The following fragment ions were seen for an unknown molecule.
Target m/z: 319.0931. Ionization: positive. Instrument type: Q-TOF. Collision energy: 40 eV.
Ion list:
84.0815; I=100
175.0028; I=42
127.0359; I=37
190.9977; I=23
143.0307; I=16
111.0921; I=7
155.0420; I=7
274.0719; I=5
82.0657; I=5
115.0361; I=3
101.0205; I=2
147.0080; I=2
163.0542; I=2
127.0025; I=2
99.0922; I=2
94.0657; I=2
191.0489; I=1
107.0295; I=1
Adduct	[M+H]+
Formula	C13H16F2N2O3S
Name	2,5-difluoro-4-methyl-N-(2-oxoazepan-3-yl)benzene-1-sulfonamide
Smiles	Cc1cc(F)c(S(=O)(=O)NC2CCCCNC2=O)cc1F
